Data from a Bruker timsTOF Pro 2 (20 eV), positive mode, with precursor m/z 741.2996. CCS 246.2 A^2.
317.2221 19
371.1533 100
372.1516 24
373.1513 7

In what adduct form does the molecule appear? [2M+H]+
Formula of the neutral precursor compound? C18H24ClFN2O3
